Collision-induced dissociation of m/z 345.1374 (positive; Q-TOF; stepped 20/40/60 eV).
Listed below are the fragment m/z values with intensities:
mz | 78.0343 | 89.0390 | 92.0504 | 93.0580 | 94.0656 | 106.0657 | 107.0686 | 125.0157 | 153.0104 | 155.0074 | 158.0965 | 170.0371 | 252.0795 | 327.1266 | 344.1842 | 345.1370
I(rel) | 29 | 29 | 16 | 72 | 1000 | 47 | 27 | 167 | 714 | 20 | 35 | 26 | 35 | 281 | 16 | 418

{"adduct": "[M+H]+", "neutral_mass": "344.1292", "precursor_ion": "C19H22ClN2O2+", "formula": "C19H21ClN2O2", "rdbe": "10", "smiles": "c1cnccc1CC1(O)CCN(C(=O)c2ccc(C)cc2Cl)CC1", "name": "1-(2-chloro-4-methylbenzoyl)-4-[(pyridin-4-yl)methyl]piperidin-4-ol"}
